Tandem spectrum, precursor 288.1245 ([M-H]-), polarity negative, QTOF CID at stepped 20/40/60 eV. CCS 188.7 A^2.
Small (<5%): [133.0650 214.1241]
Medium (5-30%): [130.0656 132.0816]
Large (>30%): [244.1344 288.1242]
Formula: C16H19NO4
Smiles: O=C(O)c1cccc2c1CCN(C(=O)C1CCCOC1)C2
